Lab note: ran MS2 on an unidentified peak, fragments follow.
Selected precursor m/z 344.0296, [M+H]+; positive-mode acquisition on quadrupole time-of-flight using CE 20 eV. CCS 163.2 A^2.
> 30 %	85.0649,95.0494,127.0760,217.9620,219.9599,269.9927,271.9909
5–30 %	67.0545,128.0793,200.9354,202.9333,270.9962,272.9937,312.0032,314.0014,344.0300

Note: [M+H]+ assumed; M = 344.0296 - 1.0073 = 343.0223 Da.
Elemental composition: C14H15BrFNO3, +1.1 ppm, RDBE 7.
What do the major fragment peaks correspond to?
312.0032 C13H12BrFNO2+, loss of methanol (CH4O)
269.9927 C11H10BrFNO+, loss of C3H6O2
217.9620 C7H6BrFNO+, loss of C7H10O2
200.9354 C7H3BrFO+, loss of C7H13NO2
127.0760 C7H11O2+, loss of C7H5BrFNO
95.0494 C6H7O+, loss of C8H9BrFNO2
85.0649 C5H9O+, loss of C9H7BrFNO2
For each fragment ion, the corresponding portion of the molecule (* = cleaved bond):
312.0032 *C(=O)CC(NC(=O)c1cc(F)ccc1Br)C1CC1
269.9927 *C(NC(=O)c1cc(F)ccc1Br)C1CC1
217.9620 *NC(=O)c1cc(F)ccc1Br
200.9354 *C(=O)c1cc(F)ccc1Br
Spectrum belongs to methyl 3-[(2-bromo-5-fluorophenyl)formamido]-3-cyclopropylpropanoate (C14H15BrFNO3); structure given as O=C(NC(CC(=O)OC)C1CC1)c1cc(F)ccc1Br.
